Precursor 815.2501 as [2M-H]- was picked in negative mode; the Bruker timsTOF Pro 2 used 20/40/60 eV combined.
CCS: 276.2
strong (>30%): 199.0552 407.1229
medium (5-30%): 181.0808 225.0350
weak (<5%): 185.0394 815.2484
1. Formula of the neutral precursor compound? C18H24N4O3S2
2. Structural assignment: O=C(NCc1ccc(S(N)(=O)=O)cc1C)Nc1nc2c(s1)CC(CC)CC2
